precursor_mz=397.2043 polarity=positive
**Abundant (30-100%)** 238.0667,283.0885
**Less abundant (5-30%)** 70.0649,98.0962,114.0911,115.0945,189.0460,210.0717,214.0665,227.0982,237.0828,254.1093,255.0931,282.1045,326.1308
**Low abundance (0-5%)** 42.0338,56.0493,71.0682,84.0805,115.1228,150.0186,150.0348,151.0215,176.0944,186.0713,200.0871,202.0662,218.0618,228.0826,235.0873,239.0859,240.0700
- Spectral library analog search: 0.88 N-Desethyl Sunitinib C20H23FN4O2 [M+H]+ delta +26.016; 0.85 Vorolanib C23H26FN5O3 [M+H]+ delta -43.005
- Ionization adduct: [M+H]+
- Exact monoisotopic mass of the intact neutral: 396.1962
- MolecularFormula: C22H25FN4O2
- Key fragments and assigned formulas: 283.0885 C16H12FN2O2+, 255.0931 C15H12FN2O+, 238.0667 C15H9FNO+
- What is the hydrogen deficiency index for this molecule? 12
- Instrument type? Orbitrap ID-X
- CE: NCE 60%
